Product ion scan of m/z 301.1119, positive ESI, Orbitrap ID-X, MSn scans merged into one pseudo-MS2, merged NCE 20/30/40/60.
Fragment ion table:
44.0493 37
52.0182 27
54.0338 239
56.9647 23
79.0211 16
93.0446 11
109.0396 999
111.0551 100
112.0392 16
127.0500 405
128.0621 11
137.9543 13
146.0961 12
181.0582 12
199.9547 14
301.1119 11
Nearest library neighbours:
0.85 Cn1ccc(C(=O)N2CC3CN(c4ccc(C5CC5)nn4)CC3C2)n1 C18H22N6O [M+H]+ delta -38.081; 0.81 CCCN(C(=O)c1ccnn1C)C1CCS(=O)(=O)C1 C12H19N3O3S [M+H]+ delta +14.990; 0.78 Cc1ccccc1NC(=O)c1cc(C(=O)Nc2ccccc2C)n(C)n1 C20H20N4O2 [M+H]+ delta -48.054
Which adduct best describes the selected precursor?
[M+H]+
Neutral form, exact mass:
300.1045
Which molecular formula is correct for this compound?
C15H16N4OS
Rings/DBs:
10
Structural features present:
amide; nitrile; thiophene; pyrazole
Structure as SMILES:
CC1CCc2c(sc(NC(=O)c3ccn(C)n3)c2C#N)C1
